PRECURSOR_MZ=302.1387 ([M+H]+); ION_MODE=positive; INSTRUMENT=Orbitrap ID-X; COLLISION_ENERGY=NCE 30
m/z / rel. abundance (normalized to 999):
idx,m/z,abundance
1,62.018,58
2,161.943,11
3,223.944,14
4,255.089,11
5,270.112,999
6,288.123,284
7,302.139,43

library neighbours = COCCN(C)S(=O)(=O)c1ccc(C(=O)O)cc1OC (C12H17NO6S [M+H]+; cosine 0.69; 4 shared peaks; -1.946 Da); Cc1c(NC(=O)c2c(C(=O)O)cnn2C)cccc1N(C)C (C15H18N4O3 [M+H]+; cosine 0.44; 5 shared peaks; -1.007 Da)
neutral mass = 301.1314
formula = C17H19NO4
groups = ester, methoxy, benzene ring, pyridine
smiles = COC(=O)c1c(O)cc(C(C)(C)C)n(-c2ccccc2)c1=O
